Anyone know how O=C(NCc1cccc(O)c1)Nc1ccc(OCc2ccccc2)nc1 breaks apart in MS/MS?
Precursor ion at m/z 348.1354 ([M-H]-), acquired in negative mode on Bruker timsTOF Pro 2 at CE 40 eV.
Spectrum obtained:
m/z (Th) | relative abundance (%)
106.044 | 9
108.033 | 100
118.028 | 3
120.046 | 6
121.052 | 5
122.062 | 29
135.020 | 28
148.038 | 5
213.068 | 9
